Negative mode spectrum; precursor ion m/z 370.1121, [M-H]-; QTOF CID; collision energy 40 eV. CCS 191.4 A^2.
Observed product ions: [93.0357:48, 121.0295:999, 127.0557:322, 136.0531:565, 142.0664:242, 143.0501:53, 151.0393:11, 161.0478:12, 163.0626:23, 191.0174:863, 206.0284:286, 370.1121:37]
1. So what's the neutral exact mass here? 371.1191
2. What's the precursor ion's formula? C20H20NO4S-
3. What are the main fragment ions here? 206.0284 C10H8NO2S-; 191.0174 C10H7O2S-; 136.0531 C8H8O2-; 127.0557 C10H7-; 121.0295 C7H5O2-
4. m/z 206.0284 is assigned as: C10H8NO2S-
5. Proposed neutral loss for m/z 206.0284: C10H12O2
6. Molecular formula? C20H21NO4S
7. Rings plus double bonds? 11
8. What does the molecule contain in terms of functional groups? methoxy, sulfonamide, benzene ring
9. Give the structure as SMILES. COc1ccc(CCNS(=O)(=O)c2ccc3ccccc3c2)cc1OC
